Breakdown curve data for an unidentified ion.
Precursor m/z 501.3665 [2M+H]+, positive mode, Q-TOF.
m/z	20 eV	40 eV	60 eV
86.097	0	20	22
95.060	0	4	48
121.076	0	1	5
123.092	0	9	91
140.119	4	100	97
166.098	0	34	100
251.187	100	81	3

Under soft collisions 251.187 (C13H23N4O+) leads; under hard collisions 166.098 (C8H12N3O+) leads.
Which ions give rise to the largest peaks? 251.187 C13H23N4O+, 166.098 C8H12N3O+, 140.119 C7H14N3+, 123.092 C7H11N2+, 95.060 C5H7N2+, 86.097 C5H12N+
Provide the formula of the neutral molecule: C13H22N4O
Elucidated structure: Cc1[nH]ncc1CCCNC(=O)NC1CCCC1
